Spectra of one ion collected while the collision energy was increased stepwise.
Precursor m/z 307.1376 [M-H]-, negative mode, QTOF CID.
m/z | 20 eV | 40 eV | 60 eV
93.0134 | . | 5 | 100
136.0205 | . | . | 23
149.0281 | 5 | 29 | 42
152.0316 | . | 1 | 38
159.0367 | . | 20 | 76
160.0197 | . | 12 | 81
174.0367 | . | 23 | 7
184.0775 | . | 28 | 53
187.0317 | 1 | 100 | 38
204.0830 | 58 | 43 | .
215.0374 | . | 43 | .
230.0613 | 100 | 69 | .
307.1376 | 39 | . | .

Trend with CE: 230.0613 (C11H7FN4O-) dominant early, 93.0134 (C6H2F-) dominant late.
FORMULA	C15H18F2N4O
SMILES	Cn1nncc1C(=O)NC(c1ccc(F)cc1F)C(C)(C)C
